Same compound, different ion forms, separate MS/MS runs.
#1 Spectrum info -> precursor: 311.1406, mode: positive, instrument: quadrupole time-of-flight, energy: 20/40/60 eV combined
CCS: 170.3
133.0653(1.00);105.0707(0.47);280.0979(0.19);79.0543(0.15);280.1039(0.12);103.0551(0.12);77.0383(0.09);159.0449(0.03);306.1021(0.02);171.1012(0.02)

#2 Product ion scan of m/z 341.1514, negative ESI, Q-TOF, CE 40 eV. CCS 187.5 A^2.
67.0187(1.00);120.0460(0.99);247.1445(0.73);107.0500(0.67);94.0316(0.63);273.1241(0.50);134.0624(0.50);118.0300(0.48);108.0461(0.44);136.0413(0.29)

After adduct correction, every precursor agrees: 342.1595 from 311.1406 as [M+H-CH3OH]+, 342.1587 from 341.1514 as [M-H]-.
FORMULA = C19H22N2O4
FRAGMENTS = from the [M-H]- precursor, 247.1445 C14H19N2O2-, 120.0460 C7H6NO-, 107.0500 C7H7O-, 94.0316 C5H4NO-, 67.0187 C4H3O-
NAME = N-[cyclopropyl(4-methoxyphenyl)methyl]-2-[(furan-3-yl)formamido]propanamide
SMILES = COc1ccc(C(NC(=O)C(C)NC(=O)c2ccoc2)C2CC2)cc1
